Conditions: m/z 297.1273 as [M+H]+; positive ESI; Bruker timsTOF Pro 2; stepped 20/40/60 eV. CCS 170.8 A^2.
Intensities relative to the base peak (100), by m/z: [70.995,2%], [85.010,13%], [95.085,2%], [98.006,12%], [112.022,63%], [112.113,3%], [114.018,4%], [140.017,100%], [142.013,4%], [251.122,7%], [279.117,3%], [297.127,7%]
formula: C14H20N2O3S
smiles: CC1CCC(NC(=O)CCc2cscn2)(C(=O)O)CC1
